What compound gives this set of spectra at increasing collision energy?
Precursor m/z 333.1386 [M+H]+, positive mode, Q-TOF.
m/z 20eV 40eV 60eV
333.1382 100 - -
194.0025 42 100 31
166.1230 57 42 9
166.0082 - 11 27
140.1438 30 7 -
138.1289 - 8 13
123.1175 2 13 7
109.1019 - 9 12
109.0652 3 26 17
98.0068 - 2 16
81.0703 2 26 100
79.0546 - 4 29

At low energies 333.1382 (C16H21N4O2S+) dominates the spectrum; 81.0703 (C6H9+) does so at high energies.
Fragments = 194.0025 C7H4N3O2S+; 166.1230 C10H16NO+; 166.0082 C6H4N3OS+; 140.1438 C9H18N+; 138.1289 C9H16N+; 123.1175 C9H15+; 109.1019 C8H13+; 109.0652 C7H9O+
Formula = C16H20N4O2S
Smiles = CC1CN(C(=O)Nc2nnc(-c3ccco3)s2)C2CCCCC12
Name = N-[5-(furan-2-yl)-1,3,4-thiadiazol-2-yl]-3-methyl-octahydro-1H-indole-1-carboxamide
